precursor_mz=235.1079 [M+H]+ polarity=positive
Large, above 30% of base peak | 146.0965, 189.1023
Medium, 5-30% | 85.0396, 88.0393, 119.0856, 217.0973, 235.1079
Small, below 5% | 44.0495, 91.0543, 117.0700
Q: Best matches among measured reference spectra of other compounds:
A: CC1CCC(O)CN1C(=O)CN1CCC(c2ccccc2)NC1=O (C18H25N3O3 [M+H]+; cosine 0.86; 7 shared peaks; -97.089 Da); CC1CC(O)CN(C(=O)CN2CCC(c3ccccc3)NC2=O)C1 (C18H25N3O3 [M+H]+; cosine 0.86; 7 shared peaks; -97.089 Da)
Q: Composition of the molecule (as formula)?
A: C12H14N2O3
Q: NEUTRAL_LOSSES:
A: H2O (water) to 217.0973, CH2O2 (formic acid (or H2O + CO)) to 189.1023
Q: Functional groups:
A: carboxylic acid, urea, benzene ring
Q: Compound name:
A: 2-(2-oxo-4-phenyl-1,3-diazinan-1-yl)acetic acid
Q: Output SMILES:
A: O=C(O)CN1CCC(c2ccccc2)NC1=O
Q: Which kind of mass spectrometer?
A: Orbitrap ID-X
Q: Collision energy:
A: 20% (normalized)
